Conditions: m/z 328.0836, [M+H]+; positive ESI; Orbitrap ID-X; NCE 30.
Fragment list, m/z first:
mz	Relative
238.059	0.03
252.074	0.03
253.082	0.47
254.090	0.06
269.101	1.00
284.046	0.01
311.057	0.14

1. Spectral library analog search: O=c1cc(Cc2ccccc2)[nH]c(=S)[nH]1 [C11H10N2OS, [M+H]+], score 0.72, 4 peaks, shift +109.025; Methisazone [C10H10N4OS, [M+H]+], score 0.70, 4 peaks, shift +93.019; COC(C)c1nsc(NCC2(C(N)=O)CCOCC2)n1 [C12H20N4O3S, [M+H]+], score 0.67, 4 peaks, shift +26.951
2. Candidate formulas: C13H12F3N5S (-0.7 ppm), C8H15F5N3O3P (-2.4 ppm), C10H19ClN3O5P (+3.8 ppm); 37 CHNOPSFCl formulas within 5 ppm
3. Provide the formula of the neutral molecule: C13H12F3N5S
4. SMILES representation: Cc1cccc(-c2cc(C(F)(F)F)nc(NNC(N)=S)n2)c1
